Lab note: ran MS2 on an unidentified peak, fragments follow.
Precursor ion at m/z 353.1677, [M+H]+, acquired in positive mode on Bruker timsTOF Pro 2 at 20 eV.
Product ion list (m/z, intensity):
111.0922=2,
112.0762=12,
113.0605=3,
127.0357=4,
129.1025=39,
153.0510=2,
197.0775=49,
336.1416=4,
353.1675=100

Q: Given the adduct [M+H]+, what is the neutral mass? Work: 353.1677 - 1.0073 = 352.1604 Da.
Within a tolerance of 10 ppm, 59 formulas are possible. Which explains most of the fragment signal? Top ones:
C13H28N4O3S2 +0.4 ppm, 100%
C18H22F2N2O3 +1.6 ppm, 100%
C12H24N4O8 +2.9 ppm, 100%
C11H19F3N8O2 +6.0 ppm, 100%
Coverage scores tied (C18H22F2N2O3, C12H24N4O8); formula set to C18H22F2N2O3 (+1.6 ppm, RDBE 8).
The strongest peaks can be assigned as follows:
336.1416 C18H20F2NO3+, loss of ammonia (H3N)
197.0775 C11H11F2O+, loss of C7H12N2O2
129.1025 C6H13N2O+, loss of C12H10F2O2
127.0357 C7H5F2+, loss of C11H18N2O3
112.0762 C6H10NO+, loss of C12H13F2NO2
Substructures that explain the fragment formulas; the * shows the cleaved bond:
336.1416 *C(=O)CCC(NC(=O)C1(c2ccc(F)cc2F)CCOCC1)C(*)C
197.0775 *C1(c2ccc(F)cc2F)CCOCC1
129.1025 *NC1CCC(=O)NC1C
112.0762 *C1CCC(=O)NC1C
Everything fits CC1NC(=O)CCC1NC(=O)C1(c2ccc(F)cc2F)CCOCC1, a C18H22F2N2O3 molecule.
